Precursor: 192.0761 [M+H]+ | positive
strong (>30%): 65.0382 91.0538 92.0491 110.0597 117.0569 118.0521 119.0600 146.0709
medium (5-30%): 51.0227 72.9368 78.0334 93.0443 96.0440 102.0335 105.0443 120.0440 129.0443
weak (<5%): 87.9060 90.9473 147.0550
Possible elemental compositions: C9H9N3O2 (-3.4 ppm). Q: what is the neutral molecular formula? C9H9N3O2. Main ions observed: 146.0709 C8H8N3+; 129.0443 C8H5N2+. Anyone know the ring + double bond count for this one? 7. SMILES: Cc1nn(CC(=O)O)c2ncccc12. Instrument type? Orbitrap ID-X. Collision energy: NCE 60.
